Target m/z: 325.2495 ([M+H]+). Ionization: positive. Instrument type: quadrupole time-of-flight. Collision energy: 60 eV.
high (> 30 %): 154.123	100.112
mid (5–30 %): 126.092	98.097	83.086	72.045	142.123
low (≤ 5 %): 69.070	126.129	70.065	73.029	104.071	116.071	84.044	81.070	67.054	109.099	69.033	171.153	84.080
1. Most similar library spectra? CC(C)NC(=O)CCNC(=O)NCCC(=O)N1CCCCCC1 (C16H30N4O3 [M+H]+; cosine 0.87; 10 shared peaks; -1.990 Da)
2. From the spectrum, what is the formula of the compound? C18H32N2O3
3. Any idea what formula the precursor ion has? C18H33N2O3+
4. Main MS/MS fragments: 154.123 C9H16NO+; 142.123 C8H16NO+; 126.092 C7H12NO+; 100.112 C6H14N+; 98.097 C6H12N+; 83.086 C6H11+; 72.045 C3H6NO+; 69.070 C5H9+
5. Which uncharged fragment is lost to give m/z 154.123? C9H17NO2
6. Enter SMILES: CCC(OC1CCCC1)C(=O)NCCC(=O)N1CCCCCC1
7. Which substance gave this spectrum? N-[3-(azepan-1-yl)-3-oxopropyl]-2-(cyclopentyloxy)butanamide
